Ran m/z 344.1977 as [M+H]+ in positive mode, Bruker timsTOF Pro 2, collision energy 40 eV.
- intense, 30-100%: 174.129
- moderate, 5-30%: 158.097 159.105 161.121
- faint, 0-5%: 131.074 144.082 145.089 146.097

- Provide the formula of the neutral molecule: C19H25N3O3
- What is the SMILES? COC1(c2nnc(CN3CCCc4ccc(C)c(C)c43)o2)CCOC1
